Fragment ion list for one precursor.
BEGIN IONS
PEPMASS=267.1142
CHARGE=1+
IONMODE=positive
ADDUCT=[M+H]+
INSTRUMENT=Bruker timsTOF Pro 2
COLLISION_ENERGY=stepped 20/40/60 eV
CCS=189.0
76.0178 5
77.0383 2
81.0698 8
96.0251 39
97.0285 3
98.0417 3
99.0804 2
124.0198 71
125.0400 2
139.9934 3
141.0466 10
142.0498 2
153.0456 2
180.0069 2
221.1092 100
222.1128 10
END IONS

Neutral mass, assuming [M+H]+: 267.1142 - 1.0073 = 266.1069 Da.
Accurate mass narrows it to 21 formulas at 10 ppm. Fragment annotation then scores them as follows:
C13H15FN2O3 +1.0 ppm, 98%
C16H14N2O2 +5.2 ppm, 82%
C11H12F2N6 -8.4 ppm, 69%
Discriminating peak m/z 96.0251: C13H15FN2O3 explains as C5H3FN+; C16H14N2O2 has no candidate.
Preferred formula C13H15FN2O3 -- +1.0 ppm, RDBE 7, strongest fragment support.
Assign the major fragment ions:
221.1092 C12H14FN2O+, loss of formic acid (or H2O + CO) (CH2O2)
141.0466 C6H6FN2O+, loss of C7H10O2
124.0198 C6H3FNO+, loss of C7H13NO2
96.0251 C5H3FN+, loss of C8H13NO3
81.0698 C6H9+, loss of C7H7FN2O3
76.0178 C5H2N+, loss of C8H14FNO3
Top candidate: 1-(3-fluoropyridine-4-amido)cyclohexane-1-carboxylic acid, C13H15FN2O3, SMILES O=C(NC1(C(=O)O)CCCCC1)c1ccncc1F
